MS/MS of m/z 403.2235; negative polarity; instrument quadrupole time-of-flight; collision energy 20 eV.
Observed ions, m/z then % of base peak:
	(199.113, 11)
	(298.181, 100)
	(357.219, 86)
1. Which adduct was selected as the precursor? [M+HCOO]-
2. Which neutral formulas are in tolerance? C21H30N2O3 (-1.0 ppm), C14H30N8OS (-2.9 ppm), C13H31FN4O6 (+7.1 ppm); 27 CHNOPSFCl formulas within 10 ppm
3. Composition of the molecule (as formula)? C21H30N2O3
4. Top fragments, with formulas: 357.219 C21H29N2O3-, 298.181 C19H24NO2-, 199.113 C14H15O-
5. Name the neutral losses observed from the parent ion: CH2O2 (formic acid from the adduct) to 357.219
6. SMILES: Cc1ccccc1C1(C(=O)N2CCCC(O)(CC(N)=O)C2)CCCCC1
